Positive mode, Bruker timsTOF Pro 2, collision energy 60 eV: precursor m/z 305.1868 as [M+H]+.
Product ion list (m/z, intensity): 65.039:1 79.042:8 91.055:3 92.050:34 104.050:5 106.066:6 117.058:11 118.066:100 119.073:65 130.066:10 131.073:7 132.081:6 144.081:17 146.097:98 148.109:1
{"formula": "C17H24N2O3", "groups": "carboxylic acid; amide; pyridine", "smiles": "O=C(O)C(CC(C)C)NC(=O)C1(c2cccnc2)CCCC1"}
